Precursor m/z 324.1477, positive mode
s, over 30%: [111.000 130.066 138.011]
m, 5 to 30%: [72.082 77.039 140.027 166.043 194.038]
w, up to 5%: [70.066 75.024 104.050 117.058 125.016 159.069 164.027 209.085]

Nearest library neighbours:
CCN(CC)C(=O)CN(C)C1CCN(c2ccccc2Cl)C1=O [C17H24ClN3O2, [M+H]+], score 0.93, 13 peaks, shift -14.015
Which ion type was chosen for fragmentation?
[M+H]+
Formulas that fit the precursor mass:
C16H22ClN3O2 (+1.1 ppm), C22H17N3 (-5.6 ppm), C9H18F5N5O2 (+7.3 ppm); 35 CHNOPSFCl formulas within 10 ppm
Neutral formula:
C16H22ClN3O2
Fragment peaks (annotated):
138.011 C7H5ClN+; 130.066 C9H8N+; 111.000 C6H4Cl+
Any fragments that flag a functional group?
125.016 = chlorobenzyl, 77.039 = phenyl, 70.066 = pyrrolinium (proline/pyrrolidine immonium)
functional_groups:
amide, lactam, tertiary amine, benzene ring, aryl chloride
SMILES:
CC(C)NC(=O)CN(C)C1CCN(c2ccccc2Cl)C1=O
Instrument:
Bruker timsTOF Pro 2
Energy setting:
60 eV
Collision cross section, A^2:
176.5
